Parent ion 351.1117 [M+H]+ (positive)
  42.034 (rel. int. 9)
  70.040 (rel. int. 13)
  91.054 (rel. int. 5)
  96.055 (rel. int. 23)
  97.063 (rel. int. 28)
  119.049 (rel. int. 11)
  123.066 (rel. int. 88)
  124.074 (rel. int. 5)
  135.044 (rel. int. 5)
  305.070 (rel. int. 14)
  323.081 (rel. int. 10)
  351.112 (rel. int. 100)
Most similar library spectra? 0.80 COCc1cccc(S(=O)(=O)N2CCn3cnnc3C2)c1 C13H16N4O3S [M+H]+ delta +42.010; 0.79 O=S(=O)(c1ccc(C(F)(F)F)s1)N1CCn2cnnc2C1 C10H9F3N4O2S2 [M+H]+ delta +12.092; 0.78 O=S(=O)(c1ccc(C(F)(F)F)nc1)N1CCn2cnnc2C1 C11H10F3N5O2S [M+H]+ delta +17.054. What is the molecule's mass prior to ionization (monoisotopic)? 350.1049. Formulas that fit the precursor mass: C13H26ClF2O2PS (-1.0 ppm), C15H18N4O4S (-1.3 ppm), C12H16F2N4O6 (+1.8 ppm), C16H24Cl2O4 (-2.1 ppm), C14H23Cl2F3O2 (+4.9 ppm); 54 CHNOPSFCl formulas within 5 ppm. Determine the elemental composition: C15H18N4O4S. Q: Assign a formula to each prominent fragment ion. 123.066 C5H7N4+, 97.063 C4H7N3+, 96.055 C4H6N3+. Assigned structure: CCOC(=O)c1cc(S(=O)(=O)N2CCn3cnnc3C2)ccc1C. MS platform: Orbitrap ID-X. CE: stepped or merged NCE 15/20/30/60.
